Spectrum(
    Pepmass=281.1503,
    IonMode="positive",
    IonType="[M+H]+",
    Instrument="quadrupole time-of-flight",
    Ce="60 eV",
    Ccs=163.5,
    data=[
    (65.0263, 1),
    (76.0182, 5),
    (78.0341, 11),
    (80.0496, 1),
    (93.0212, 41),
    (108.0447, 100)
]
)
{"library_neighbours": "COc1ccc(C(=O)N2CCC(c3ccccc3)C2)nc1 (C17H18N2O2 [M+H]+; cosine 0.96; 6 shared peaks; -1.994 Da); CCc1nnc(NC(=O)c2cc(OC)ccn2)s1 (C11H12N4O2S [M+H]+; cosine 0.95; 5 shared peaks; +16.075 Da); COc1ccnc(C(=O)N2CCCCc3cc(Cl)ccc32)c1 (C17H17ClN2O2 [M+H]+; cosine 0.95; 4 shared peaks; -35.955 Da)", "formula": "C14H20N2O4", "fragments": "108.0447 C6H6NO+; 93.0212 C5H3NO+; 78.0341 C5H4N+; 76.0182 C5H2N+", "rdbe": "6", "smiles": "COc1ccnc(C(=O)N(C)C(CC(C)C)C(=O)O)c1", "name": "(2S)-2-[1-(4-methoxypyridin-2-yl)-N-methylformamido]-4-methylpentanoic acid"}
